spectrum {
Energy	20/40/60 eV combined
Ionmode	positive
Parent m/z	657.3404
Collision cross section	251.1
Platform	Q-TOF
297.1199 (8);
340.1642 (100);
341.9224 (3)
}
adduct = [2M+Na]+
formula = C17H23N3O3
fragments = 340.1642 C17H23N3NaO3+
